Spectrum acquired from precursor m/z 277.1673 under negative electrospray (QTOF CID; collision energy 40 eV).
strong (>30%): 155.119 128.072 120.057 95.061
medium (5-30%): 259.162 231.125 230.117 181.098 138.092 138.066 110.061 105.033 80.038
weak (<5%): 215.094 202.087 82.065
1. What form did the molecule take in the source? [M-H]-
2. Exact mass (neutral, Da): 278.1743
3. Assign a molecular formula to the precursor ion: C14H21N4O2-
4. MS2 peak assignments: 231.125 C12H15N4O-, 155.119 C8H15N2O-, 138.066 C6H8N3O-, 120.057 C6H6N3-, 95.061 C5H7N2-
5. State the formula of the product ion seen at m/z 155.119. C8H15N2O-
6. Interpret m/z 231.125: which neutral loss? C2H6O
7. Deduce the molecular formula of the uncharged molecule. C14H22N4O2
8. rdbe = 6
9. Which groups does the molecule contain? amide; imidazole
10. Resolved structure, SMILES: CCNC(=O)C1(NC(=O)c2c[nH]c(CC)n2)CCCC1
